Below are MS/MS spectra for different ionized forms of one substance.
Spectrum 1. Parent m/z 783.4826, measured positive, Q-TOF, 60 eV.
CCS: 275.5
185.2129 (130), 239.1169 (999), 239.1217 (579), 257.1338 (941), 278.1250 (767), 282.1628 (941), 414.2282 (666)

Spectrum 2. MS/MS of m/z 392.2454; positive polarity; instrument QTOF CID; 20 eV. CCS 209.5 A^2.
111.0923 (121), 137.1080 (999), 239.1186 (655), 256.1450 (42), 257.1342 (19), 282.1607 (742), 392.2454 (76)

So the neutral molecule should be 391.2377 from 783.4826 as [2M+H]+, 391.2381 from 392.2454 as [M+H]+.
FORMULA: C23H29N5O
FRAGMENTS: from the [M+H]+ precursor, 282.1607 C17H20N3O+, 256.1450 C15H18N3O+, 239.1186 C15H15N2O+, 137.1080 C8H13N2+, 111.0923 C6H11N2+
SMILES: Cc1nn(C)c(C)c1C(C)NC(=O)c1nn(-c2ccccc2)c2c1CCCCC2
